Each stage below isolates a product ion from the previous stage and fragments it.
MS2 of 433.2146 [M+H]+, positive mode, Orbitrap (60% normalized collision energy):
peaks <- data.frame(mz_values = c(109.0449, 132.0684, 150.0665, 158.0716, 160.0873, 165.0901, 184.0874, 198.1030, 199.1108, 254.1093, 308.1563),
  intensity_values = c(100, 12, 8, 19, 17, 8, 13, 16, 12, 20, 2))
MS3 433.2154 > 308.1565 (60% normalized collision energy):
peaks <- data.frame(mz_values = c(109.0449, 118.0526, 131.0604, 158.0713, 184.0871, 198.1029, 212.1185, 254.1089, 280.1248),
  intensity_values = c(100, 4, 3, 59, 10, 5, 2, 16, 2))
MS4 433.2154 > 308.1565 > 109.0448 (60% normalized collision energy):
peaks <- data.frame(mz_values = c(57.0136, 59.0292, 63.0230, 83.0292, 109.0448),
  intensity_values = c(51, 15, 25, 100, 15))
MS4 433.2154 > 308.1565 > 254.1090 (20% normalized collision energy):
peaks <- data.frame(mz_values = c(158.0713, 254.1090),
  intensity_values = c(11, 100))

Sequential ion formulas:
C24H26FN6O+ -(C5H7N3O)-> C19H19FN3+ -(C12H13N3)-> C7H6F+
C24H26FN6O+ -(C5H7N3O)-> C19H19FN3+ -(C4H6)-> C15H13FN3+
FORMULA: C24H25FN6O
CLASS: Benzimidazoles
SMILES: CN(c1nccc(=O)[nH]1)C1CCN(c2nc3ccccc3n2Cc2ccc(F)cc2)CC1
NAME: Mizolastine
